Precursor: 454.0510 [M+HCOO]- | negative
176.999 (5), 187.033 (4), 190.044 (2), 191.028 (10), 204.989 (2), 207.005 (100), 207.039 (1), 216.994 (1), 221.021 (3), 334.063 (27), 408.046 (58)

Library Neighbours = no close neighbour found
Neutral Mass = 409.0530
Formula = C18H14F3N3OS2
Fragments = 408.046 C18H13F3N3OS2-
Neutral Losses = CH2O2 (formic acid from the adduct) to 408.046
Smiles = O=C(CSc1ncnc2sc3c(c12)CCC3)Nc1cccc(C(F)(F)F)c1
Instrument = Orbitrap ID-X
Collision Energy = merged NCE 15/20/60
